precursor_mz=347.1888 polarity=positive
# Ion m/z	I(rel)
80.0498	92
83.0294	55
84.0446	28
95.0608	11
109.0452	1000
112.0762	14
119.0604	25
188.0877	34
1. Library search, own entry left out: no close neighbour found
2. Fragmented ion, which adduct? [M+H]+
3. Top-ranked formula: C18H23FN4O2
4. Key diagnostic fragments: 109.0452 = fluorobenzyl
5. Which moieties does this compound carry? amide, methoxy, tertiary amine, benzene ring, pyrrolidine, imidazole, aryl fluoride
6. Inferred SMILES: c1ccc(CN(C)C(=O)CN2CC(OC)CC2c2ncc[nH]2)c(F)c1
7. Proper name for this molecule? N-[(2-fluorophenyl)methyl]-2-[(4R)-2-(1H-imidazol-2-yl)-4-methoxypyrrolidin-1-yl]-N-methylacetamide
8. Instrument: Bruker timsTOF Pro 2
9. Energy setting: 60 eV
10. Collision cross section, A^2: 179.3
